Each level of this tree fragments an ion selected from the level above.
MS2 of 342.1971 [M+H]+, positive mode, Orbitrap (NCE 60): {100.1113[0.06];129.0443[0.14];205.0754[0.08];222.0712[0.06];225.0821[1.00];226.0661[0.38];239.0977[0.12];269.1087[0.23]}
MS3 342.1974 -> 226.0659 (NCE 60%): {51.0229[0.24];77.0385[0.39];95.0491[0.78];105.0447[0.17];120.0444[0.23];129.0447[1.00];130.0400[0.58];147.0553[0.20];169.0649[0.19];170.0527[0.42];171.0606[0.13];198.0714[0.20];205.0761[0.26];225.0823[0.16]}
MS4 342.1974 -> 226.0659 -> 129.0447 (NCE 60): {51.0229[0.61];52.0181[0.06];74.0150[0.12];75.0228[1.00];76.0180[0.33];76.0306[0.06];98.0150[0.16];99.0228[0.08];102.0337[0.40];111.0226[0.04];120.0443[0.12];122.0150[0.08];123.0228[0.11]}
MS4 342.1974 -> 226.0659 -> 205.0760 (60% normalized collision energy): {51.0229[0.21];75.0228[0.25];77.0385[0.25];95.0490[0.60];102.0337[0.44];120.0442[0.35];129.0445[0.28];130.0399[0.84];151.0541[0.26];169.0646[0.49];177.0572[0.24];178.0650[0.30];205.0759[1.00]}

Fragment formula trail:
C20H25FN3O+ -(C6H16N2)-> C14H9FNO+
Question: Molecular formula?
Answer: C20H24FN3O
Question: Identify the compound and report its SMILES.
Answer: CCN(CC)CCN1C(=O)c2ccccc2NC1c1cccc(F)c1
